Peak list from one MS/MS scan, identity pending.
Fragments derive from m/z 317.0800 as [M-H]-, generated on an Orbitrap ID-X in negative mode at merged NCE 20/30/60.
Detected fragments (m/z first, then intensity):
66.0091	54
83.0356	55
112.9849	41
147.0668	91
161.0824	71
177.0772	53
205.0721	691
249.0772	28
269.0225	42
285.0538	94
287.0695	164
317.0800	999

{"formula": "C15H15ClN4O2", "smiles": "CCC1=C(C(=O)OC)C(c2ccccc2Cl)N2NC=NC2=N1"}
